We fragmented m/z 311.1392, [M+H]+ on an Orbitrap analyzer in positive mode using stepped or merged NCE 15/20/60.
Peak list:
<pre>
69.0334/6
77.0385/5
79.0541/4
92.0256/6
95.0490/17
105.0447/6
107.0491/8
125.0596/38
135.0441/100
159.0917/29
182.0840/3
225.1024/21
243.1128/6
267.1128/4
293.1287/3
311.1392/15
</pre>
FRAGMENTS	243.1128 C14H15N2O2+; 225.1024 C14H13N2O+; 159.0917 C10H11N2+; 135.0441 C8H7O2+; 107.0491 C7H7O+; 95.0490 C6H7O+; 92.0256 C6H4O+; 69.0334 C4H5O+
FORMULA	C18H18N2O3
RDBE	11
SMILES	COc1cccc(C(=O)N2c3ccccc3NC(=O)CC2C)c1
NAME	5-(3-methoxybenzoyl)-4-methyl-1,3,4,5-tetrahydro-2H-1,5-benzodiazepin-2-one
